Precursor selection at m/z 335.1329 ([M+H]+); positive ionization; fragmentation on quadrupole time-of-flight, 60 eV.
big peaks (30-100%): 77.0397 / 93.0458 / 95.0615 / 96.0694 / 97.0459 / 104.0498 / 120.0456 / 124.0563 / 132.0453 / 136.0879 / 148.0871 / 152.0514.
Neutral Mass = 334.1241
Precursor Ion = C16H17F2N4O2+
Fragments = 148.0871 C8H10N3+, 104.0498 C7H6N+
Formula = C16H16F2N4O2
Rdbe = 10
Smiles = Cc1cncc(NC2CCN(c3ccccc3OC(F)F)C2=O)n1
